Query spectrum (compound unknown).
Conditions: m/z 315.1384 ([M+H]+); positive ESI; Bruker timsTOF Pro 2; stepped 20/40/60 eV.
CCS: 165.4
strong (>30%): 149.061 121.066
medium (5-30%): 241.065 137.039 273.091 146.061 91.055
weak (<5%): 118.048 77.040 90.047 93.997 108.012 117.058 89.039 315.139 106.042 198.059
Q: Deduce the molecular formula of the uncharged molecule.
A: C14H22N2O4S
Q: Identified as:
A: methyl 4-({methyl[methyl(propan-2-yl)sulfamoyl]amino}methyl)benzoate
Q: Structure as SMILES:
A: COC(=O)c1ccc(CN(C)S(=O)(=O)N(C)C(C)C)cc1
